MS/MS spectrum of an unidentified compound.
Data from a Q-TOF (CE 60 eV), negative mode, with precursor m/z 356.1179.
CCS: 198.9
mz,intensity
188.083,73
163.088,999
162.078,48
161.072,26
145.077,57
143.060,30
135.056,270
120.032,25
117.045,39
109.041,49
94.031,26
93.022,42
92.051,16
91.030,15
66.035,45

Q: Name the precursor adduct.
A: [M-H]-
Q: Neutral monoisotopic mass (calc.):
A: 357.1244
Q: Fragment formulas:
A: 188.083 C10H10N3O-, 163.088 C9H11N2O-, 145.077 C9H9N2-, 135.056 C7H7N2O-, 109.041 C5H5N2O-
Q: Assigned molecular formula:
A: C19H20ClN3O2
Q: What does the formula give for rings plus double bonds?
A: 11
Q: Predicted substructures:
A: amide, benzene ring, pyrrolidine, aryl chloride
Q: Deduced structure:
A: O=C(NC1CCc2c(Cl)cccc21)c1c[nH]c(C(=O)N2CCCC2)c1
